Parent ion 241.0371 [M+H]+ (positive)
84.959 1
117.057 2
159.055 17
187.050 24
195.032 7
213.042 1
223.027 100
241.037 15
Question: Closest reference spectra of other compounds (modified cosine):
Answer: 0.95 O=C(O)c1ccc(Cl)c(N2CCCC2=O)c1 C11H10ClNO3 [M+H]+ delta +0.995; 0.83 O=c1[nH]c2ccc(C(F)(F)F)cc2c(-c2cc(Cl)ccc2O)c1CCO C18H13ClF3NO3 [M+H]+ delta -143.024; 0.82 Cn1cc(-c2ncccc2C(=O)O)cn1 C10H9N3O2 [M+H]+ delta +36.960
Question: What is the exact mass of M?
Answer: 240.0302
Question: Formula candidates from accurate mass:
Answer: C9H9N2O4P (-0.7 ppm), C10H9ClN2O3 (-1.4 ppm), C8H13FO3S2 (+3.4 ppm); 8 CHNOPSFCl formulas within 5 ppm
Question: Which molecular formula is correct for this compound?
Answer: C10H9ClN2O3
Question: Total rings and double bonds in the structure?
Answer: 7
Question: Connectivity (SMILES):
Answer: O=C(O)c1ccc(Cl)c(N2CCNC2=O)c1
Question: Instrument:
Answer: Orbitrap ID-X
Question: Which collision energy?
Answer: 30% (normalized)
